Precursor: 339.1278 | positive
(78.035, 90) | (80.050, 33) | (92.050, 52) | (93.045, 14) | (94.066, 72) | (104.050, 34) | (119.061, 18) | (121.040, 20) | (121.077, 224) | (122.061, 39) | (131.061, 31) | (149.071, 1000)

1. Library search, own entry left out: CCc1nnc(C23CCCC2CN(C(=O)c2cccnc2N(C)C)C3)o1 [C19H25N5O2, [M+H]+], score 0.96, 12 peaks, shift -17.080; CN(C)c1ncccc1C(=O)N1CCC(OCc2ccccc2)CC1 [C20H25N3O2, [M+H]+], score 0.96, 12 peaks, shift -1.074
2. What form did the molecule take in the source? [M+H]+
3. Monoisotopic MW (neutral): 338.1201
4. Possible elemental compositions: C18H18N4OS (+1.2 ppm), C17H20ClFN2O2 (+2.3 ppm), C10H17ClF2N8O (+6.9 ppm); 71 CHNOPSFCl formulas within 10 ppm
5. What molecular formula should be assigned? C18H18N4OS
6. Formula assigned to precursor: C18H19N4OS+
7. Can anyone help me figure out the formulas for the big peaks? 149.071 C8H9N2O+, 121.077 C7H9N2+, 78.035 C5H4N+
8. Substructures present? amide, benzene ring, pyridine, thiazole
9. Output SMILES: CN(C)c1ncccc1C(=O)Nc1ccc2nc(C3CC3)sc2c1
10. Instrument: Bruker timsTOF Pro 2
11. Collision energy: 40 eV
12. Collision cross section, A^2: 190.8
